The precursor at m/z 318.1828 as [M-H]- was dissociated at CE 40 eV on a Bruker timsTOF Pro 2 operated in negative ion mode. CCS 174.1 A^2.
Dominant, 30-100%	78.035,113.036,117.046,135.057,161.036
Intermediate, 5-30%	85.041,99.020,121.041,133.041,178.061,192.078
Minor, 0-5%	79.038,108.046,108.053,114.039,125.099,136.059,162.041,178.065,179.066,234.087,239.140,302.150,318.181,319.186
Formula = C17H25N3O3
Smiles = CC(O)(CNC(=O)CNC(=O)c1cccnc1)C1CCCCC1
Name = N-(2-cyclohexyl-2-hydroxypropyl)-2-[(pyridin-3-yl)formamido]acetamide
